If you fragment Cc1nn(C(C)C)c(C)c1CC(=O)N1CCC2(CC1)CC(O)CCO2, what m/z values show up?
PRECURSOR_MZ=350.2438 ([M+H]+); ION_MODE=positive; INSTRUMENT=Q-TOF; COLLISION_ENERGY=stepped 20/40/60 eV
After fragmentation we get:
# STRONG (above 30% of base peak)
350.2447; 109.0765
# MEDIUM (5-30%)
154.1231; 308.1967; 151.1234; 137.0714; 172.1337; 234.1601
# WEAK (below 5%)
98.0968; 166.0978; 110.0967; 290.1865
CCS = 196.0
